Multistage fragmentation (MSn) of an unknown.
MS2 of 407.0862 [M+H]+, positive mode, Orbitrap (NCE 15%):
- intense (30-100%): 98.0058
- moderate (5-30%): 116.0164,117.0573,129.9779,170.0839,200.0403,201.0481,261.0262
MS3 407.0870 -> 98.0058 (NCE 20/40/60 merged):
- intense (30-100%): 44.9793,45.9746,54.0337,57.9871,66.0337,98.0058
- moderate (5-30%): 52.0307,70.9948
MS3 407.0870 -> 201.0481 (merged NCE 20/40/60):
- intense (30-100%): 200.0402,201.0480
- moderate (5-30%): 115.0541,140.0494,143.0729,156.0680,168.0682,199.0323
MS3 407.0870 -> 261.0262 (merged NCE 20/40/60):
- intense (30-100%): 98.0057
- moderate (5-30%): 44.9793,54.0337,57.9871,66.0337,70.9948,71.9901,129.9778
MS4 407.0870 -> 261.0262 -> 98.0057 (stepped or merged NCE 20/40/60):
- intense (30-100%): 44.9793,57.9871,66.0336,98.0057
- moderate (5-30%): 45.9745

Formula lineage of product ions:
C18H15N8S2+ -(C7H6N4)-> C11H9N4S2+
Q: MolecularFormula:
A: C18H14N8S2
Q: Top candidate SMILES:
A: C(#CCSc1nnn(-c2ccccc2)n1)CSc1nnn(-c2ccccc2)n1
